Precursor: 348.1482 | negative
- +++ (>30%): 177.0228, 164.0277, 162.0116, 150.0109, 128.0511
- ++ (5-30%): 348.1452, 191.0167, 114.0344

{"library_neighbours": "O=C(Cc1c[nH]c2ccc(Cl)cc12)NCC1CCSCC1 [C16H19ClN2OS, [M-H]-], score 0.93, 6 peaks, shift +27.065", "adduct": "[M-H]-", "candidate_formulas": "C18H24ClN3O2 (-0.7 ppm), C11H21ClFN9O (+3.8 ppm), C15H24FNO7 (+5.1 ppm), C24H19N3 (-6.9 ppm), C11H18F3N9O (-9.1 ppm); 52 CHNOPSFCl formulas within 10 ppm", "formula": "C18H24ClN3O2", "precursor_ion": "C18H23ClN3O2-", "fragments": "177.0228 C9H6ClN2-; 164.0277 C9H7ClN-; 162.0116 C9H5ClN-; 150.0109 C8H5ClN-; 128.0511 C9H6N-", "groups": "amide; methoxy; secondary amine; benzene ring; indole; piperidine; aryl chloride", "smiles": "COCC1(CNC(=O)Cc2c[nH]c3cc(Cl)ccc23)CCNCC1", "instrument": "Bruker timsTOF Pro 2", "collision_energy": "60 eV", "ccs": "193.3"}
